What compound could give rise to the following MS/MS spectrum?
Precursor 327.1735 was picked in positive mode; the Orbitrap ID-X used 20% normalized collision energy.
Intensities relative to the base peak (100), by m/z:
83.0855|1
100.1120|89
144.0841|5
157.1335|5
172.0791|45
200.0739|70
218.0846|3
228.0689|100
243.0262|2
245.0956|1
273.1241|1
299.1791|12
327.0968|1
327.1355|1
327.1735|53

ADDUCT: [M+H]+
NEUTRAL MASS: 326.1664
PRECURSOR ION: C16H27N2O3S+
FRAGMENTS: 228.0689 C10H14NO3S+; 200.0739 C9H14NO2S+; 100.1120 C6H14N+
FORMULA: C16H26N2O3S
RDBE: 5
GROUPS: amide, imide, thioether
SMILES: CCC1SC(CC)C(=O)N(CC(=O)NC2CCCCC2)C1=O
